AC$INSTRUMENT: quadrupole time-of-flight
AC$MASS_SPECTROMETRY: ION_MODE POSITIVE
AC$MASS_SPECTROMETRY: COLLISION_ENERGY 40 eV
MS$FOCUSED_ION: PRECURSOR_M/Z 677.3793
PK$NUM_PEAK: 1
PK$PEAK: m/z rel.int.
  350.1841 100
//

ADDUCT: [2M+Na]+
FORMULA: C19H25N3O2
FRAGMENTS: 350.1841 C19H25N3NaO2+
RDBE: 9
